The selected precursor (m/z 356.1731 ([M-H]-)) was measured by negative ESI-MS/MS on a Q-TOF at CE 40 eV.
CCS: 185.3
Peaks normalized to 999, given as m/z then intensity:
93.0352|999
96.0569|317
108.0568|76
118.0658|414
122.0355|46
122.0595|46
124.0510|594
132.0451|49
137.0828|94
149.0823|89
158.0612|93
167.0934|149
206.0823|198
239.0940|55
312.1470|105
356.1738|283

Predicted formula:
C18H23N5O3
Substructures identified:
amide; aniline nitrogen; benzene ring; morpholine
Which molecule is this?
2-(3-methyl-1H-1,2,4-triazol-5-yl)-4-[2-(morpholin-4-yl)benzoyl]morpholine
Can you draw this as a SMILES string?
c1(C)n[nH]c(C2CN(C(=O)c3ccccc3N3CCOCC3)CCO2)n1
